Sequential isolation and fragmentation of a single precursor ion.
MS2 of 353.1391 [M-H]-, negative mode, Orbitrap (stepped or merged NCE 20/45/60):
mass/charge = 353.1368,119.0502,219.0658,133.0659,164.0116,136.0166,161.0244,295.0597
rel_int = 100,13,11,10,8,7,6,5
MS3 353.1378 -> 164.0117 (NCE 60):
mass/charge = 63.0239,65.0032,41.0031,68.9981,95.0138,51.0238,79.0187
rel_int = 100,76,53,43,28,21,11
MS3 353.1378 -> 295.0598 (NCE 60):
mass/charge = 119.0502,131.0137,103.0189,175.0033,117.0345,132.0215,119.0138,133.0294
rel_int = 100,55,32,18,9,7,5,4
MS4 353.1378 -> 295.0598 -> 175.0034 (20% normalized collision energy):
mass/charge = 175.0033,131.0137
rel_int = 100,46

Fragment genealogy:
C21H21O5- -(C13H17O)-> C8H4O4-
C21H21O5- -(C4H10)-> C17H11O5- -(C8H8O)-> C9H3O4-
Q: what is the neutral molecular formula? C21H22O5
SMILES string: C1C(=O)c2c(cc(O)c(CC=C(C)C)c2O)OC1c1ccc(OC)cc1
